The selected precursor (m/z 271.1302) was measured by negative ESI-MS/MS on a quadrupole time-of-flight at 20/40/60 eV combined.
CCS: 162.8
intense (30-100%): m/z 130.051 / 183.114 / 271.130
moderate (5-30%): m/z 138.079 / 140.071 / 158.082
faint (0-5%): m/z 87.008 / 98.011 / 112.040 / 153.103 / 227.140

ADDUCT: [M-H]-
FORMULA: C12H20N2O5
SMILES: CC(C)(C)C(=O)NCC(=O)N1CCOC(C(=O)O)C1
